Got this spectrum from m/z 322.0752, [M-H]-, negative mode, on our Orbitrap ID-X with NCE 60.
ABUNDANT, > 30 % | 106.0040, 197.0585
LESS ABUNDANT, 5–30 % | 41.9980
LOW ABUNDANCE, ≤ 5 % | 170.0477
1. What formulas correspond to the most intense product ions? 197.0585 C11H7N3O-, 106.0040 C4N3O-
2. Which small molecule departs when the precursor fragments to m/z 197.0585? C7H6Cl
3. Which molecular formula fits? C18H14ClN3O
4. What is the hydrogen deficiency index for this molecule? 13
5. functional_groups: aniline nitrogen, nitrile, benzene ring, aryl chloride
6. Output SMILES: Cc1cccc(-c2nc(C#N)c(NCc3ccccc3Cl)o2)c1
7. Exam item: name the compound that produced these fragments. 5-[(2-chlorobenzyl)amino]-2-(3-methylphenyl)-1,3-oxazole-4-carbonitrile
